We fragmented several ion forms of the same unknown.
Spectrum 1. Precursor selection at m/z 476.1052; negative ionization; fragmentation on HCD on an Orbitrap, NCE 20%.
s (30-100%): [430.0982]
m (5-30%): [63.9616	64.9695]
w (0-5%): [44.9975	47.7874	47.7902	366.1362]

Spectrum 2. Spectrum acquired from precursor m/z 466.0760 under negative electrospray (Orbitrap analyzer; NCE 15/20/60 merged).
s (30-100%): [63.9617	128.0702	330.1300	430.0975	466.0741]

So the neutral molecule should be 431.1070 from 476.1052 as [M+HCOO]-; 431.1066 from 466.0760 as [M+Cl]-.
Q: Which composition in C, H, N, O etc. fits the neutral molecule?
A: C21H22ClN3O3S
Q: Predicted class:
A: Sulfanilides
Q: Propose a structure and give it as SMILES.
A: O=C(NCCc1c[nH]c2ccccc12)c1ccc(Cl)c(N2CCCCS2(=O)=O)c1
